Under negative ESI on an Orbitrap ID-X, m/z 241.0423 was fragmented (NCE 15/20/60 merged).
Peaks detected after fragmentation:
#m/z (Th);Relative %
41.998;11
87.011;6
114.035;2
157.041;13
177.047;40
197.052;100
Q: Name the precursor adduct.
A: [M-H]-
Q: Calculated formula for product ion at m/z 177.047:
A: C9H6FN2O-
Q: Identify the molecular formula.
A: C10H8F2N2O3
Q: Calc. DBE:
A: 7
Q: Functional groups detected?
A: carboxylic acid; urea; benzene ring; aryl fluoride
Q: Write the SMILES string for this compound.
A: O=C(O)c1cc(N2CCNC2=O)c(F)cc1F
